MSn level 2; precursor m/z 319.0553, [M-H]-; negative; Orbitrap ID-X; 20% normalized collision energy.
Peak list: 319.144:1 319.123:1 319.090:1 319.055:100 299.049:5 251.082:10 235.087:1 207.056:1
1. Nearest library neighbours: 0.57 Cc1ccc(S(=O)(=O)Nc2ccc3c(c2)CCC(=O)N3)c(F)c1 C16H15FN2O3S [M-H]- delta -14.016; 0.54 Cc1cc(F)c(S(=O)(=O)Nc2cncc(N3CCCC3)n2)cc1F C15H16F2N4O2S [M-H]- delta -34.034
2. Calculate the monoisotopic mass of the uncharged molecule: 320.0631
3. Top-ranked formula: C15H13FN2O3S
4. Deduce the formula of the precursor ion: C15H12FN2O3S-
5. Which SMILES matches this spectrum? O=C1CCc2cc(S(=O)(=O)Nc3ccccc3)c(F)cc2N1
